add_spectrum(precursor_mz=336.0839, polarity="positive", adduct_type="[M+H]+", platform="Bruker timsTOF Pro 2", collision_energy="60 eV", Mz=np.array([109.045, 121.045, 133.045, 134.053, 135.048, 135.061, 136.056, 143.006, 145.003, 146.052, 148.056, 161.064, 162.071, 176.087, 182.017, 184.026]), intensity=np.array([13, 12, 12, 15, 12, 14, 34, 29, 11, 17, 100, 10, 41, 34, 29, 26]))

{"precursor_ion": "C14H20ClFNO3S+", "formula": "C14H19ClFNO3S", "rdbe": "5", "smiles": "CCS(=O)(=O)CCN1CCOC(c2ccc(F)cc2Cl)C1"}
